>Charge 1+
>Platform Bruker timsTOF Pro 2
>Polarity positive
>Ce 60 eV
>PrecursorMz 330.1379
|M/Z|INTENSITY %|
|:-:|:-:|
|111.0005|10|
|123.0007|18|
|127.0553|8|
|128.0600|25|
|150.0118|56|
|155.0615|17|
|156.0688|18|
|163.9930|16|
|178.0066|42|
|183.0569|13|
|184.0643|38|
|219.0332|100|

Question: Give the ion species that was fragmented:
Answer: [M+H]+
Question: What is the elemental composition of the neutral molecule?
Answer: C18H20ClN3O
Question: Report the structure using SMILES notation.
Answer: Cn1cc(C(=O)N2CCCC3(CC3)C2)c(-c2ccccc2Cl)n1
